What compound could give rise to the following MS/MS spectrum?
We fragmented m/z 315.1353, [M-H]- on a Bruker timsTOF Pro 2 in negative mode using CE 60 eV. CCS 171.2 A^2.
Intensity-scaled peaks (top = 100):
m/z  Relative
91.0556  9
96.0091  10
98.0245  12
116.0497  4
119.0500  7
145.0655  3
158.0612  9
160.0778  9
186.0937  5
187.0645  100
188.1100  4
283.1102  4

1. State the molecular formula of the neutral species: C17H20N2O4
2. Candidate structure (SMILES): C1CC(CO)N(C(=O)c2ccc(CC3CC(=O)NC3=O)cc2)C1
3. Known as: 3-({4-[(2R)-2-(hydroxymethyl)pyrrolidine-1-carbonyl]phenyl}methyl)pyrrolidine-2,5-dione
